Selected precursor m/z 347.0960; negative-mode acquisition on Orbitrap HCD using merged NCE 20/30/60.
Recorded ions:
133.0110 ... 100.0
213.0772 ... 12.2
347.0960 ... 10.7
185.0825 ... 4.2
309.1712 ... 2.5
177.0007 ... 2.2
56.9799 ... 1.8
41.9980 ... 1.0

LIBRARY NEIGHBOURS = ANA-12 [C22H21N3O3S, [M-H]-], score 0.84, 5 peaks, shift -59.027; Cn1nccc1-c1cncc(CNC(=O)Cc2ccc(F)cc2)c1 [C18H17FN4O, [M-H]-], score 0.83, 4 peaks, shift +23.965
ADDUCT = [M-H]-
CANDIDATE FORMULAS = C13H18ClF5N2O (+1.4 ppm), C11H20N6O3S2 (-1.6 ppm), C19H16N4OS (-3.5 ppm), C19H21FOS2 (+4.3 ppm); 52 CHNOPSFCl formulas within 5 ppm
FORMULA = C19H16N4OS
PRECURSOR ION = C19H15N4OS-
SMILES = Cn1cc(-c2ccc(CNC(=O)c3cc4ccccc4s3)cn2)cn1
